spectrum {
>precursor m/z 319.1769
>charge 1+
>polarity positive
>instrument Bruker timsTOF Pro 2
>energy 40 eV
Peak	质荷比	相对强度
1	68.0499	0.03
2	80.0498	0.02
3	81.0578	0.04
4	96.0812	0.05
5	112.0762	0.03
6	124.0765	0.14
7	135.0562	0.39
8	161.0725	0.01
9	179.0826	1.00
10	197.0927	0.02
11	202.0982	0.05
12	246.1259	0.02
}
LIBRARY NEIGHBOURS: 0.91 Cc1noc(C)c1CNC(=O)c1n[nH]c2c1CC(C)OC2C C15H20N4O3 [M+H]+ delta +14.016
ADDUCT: [M+H]+
CANDIDATE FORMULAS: C8H24ClFN8O2 (+0.5 ppm), C16H22N4O3 (+1.4 ppm), C9H19FN10O2 (+6.2 ppm), C14H21F3N4O (+9.0 ppm); 24 CHNOPSFCl formulas within 10 ppm
FORMULA: C16H22N4O3
PRECURSOR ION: C16H23N4O3+
FRAGMENTS: 179.0826 C9H11N2O2+, 135.0562 C7H7N2O+, 124.0765 C7H10NO+
RDBE: 8
SMILES: CCc1onc(C)c1CNC(=O)c1n[nH]c2c1CC(C)OC2C
